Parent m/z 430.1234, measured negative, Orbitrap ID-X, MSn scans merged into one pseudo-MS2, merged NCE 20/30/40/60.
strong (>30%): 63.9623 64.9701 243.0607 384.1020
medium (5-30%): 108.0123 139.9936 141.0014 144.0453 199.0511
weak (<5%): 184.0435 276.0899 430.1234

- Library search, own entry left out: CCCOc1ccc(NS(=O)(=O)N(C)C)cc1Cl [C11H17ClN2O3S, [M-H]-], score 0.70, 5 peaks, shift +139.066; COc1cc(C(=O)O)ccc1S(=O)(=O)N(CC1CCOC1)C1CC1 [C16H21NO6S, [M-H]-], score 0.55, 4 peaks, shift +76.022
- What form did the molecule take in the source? [M-H]-
- Which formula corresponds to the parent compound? C21H22FN3O4S
- Precursor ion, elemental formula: C21H21FN3O4S-
- SMILES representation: c1ccc(F)c(N2CCN(S(=O)(=O)CCNC(=O)c3cc4ccccc4o3)CC2)c1
